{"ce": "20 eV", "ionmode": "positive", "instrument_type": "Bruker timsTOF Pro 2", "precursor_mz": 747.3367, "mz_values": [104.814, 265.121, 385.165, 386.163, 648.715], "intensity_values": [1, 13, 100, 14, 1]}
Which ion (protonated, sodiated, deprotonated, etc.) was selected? [2M+Na]+
Monoisotopic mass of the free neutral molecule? 362.1743
Composition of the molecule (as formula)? C21H22N4O2
Give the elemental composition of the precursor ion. C42H44N8NaO4+
Identify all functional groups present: amide, tertiary amine, benzene ring, piperazine, pyrimidine
Proposed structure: O=C(c1ccccc1)N1CCN(CCc2nc3ccccc3c(=O)[nH]2)CC1
